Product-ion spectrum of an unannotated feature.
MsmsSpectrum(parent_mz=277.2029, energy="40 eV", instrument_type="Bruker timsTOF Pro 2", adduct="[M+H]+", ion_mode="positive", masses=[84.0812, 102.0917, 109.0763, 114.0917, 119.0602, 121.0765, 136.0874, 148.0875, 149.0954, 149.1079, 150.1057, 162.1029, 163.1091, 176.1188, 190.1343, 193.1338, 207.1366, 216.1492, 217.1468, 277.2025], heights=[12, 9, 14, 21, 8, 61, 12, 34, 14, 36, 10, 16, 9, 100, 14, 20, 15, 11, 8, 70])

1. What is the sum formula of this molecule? C15H24N4O
2. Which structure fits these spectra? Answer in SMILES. CC1CN(c2ccnc(C3CC3)n2)CC(C)N1CCO
